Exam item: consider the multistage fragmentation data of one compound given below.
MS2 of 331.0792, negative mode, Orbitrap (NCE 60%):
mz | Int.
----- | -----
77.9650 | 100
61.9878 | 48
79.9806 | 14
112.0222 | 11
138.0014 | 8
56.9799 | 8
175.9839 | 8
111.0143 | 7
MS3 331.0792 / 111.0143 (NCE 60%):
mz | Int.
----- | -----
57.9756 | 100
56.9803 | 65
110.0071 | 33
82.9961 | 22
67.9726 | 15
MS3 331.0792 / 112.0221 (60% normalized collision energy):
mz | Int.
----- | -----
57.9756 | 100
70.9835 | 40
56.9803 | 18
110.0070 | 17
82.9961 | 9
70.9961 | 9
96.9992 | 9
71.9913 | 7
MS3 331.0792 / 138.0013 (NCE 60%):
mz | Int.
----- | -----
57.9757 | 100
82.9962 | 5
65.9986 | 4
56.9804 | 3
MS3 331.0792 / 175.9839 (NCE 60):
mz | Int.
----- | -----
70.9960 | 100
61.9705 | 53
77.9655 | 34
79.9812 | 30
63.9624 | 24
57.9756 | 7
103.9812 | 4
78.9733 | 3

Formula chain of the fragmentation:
C13H19N2O4S2-, minus C8H13NO2 gives C5H6NO2S2-
Determine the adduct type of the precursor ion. [M-H]-. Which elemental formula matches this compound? C13H20N2O4S2. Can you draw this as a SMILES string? NS(=O)(=O)c1cc(C)c(C(=O)N(C)CC2CCCOC2)s1. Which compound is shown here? N,3-dimethyl-N-[(oxan-3-yl)methyl]-5-sulfamoylthiophene-2-carboxamide.
